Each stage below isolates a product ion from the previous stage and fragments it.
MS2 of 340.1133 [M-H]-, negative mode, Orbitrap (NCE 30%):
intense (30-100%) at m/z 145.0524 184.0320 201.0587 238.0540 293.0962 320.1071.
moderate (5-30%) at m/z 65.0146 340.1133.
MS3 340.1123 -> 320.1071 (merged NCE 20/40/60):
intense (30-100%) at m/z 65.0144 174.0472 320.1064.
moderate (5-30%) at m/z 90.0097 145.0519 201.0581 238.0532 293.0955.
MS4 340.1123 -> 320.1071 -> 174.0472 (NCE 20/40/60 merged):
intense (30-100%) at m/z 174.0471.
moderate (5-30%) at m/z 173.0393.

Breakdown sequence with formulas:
C16H12F2N7- -(FH)-> C16H11FN7-
1. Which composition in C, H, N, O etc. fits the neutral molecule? C16H13F2N7
2. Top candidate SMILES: CCc1nn(-c2cc(Nc3c(F)cccc3F)ncn2)c(N)c1C#N
